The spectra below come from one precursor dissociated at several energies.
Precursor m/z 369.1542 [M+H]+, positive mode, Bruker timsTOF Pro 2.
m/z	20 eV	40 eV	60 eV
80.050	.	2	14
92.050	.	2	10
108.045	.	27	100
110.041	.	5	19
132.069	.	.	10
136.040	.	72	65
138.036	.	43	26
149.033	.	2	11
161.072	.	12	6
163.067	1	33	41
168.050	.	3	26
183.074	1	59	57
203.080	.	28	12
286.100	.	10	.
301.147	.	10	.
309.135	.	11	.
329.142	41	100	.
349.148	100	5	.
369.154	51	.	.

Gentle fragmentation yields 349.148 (C17H19F2N4O2+) as the main ion, while stronger fragmentation makes 108.045 (C6H6NO+) the main ion.
Which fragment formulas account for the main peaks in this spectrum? 349.148 C17H19F2N4O2+; 329.142 C17H18FN4O2+; 309.135 C17H17N4O2+; 203.080 C9H10F3N2+; 149.033 C5H4F3N2+; 136.040 C7H6NO2+; 132.069 C8H8N2+; 108.045 C6H6NO+. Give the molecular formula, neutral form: C17H19F3N4O2. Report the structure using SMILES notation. Cc1cc(C(=O)N(C)CC2CCc3nc(C(F)(F)F)cn3C2)cc(O)n1.
